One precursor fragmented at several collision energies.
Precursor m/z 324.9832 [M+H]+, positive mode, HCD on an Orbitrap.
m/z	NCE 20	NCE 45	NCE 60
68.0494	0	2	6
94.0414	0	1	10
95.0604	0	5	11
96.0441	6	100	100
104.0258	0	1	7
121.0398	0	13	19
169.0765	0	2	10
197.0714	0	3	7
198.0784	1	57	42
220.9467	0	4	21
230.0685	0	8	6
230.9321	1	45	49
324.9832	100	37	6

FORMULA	C12H9IN2O
SMILES	O=C(Nc1cccnc1)c1cccc(I)c1
NAME	3-iodo-N-(pyridin-3-yl)benzamide
